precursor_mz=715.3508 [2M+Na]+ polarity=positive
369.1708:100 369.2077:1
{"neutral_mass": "346.1805", "formula": "C18H23FN4O2", "instrument": "Bruker timsTOF Pro 2", "collision_energy": "20 eV", "ccs": "273.5"}
